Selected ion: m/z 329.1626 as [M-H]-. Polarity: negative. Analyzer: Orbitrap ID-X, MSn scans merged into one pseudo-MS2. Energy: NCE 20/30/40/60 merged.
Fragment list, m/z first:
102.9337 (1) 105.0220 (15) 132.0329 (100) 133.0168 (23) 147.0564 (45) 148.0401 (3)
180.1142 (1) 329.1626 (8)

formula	C17H22N4O3
groups	amide, methoxy, benzene ring, pyrazole
smiles	COc1cccc(C=NNC(=O)CCc2c(C)n[nH]c2C)c1OC
